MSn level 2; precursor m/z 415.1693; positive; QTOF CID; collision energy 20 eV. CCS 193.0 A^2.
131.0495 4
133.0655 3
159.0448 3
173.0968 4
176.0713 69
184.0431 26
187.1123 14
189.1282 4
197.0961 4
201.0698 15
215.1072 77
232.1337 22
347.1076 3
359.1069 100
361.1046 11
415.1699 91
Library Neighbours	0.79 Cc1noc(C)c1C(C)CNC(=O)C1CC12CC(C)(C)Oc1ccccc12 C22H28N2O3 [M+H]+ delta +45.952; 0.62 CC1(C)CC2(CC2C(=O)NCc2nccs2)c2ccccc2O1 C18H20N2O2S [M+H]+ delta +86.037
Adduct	[M+H]+
Candidate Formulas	C13H26F4N2O8 (-1.2 ppm), C23H22N6S (-1.6 ppm), C22H26N2O4S (+1.7 ppm), C18H32ClFO5S (-5.5 ppm), C19H22N6O5 (-7.6 ppm); 156 CHNOPSFCl formulas within 10 ppm
Formula	C22H26N2O4S
Fragments	359.1069 C18H19N2O4S+, 215.1072 C14H15O2+, 176.0713 C10H10NO2+
Groups	amide; sulfonamide; benzene ring
Smiles	CC(NC(=O)C1CC12CC(C)(C)Oc1ccccc12)c1cccc(S(N)(=O)=O)c1
